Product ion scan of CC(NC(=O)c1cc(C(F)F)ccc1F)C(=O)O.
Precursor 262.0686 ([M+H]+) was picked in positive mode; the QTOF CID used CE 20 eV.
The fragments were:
| m/z | rel. int. |
|---|---|
| 173.022 | 100 |
| 216.064 | 34 |
Ion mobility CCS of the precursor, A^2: 151.7
